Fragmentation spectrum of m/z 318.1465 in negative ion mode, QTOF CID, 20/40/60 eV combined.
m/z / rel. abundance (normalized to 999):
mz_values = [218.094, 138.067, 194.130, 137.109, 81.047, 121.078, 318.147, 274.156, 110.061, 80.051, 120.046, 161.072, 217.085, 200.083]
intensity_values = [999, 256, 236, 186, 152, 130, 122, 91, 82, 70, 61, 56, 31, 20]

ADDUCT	[M-H]-
NEUTRAL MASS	319.1532
FORMULA	C16H21N3O4
FRAGMENTS	274.156 C15H20N3O2-, 218.094 C11H12N3O2-, 194.130 C10H16N3O-, 138.067 C6H8N3O-, 137.109 C8H13N2-, 121.078 C7H9N2-, 110.061 C6H8NO-, 81.047 C4H5N2-
NEUTRAL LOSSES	CO2 (carbon dioxide) to 274.156
SMILES	Cc1cc(C(=O)N(C)Cc2ccc(C(=O)O)o2)nn1C(C)(C)C
NAME	5-{[1-(1-tert-butyl-5-methyl-1H-pyrazol-3-yl)-N-methylformamido]methyl}furan-2-carboxylic acid
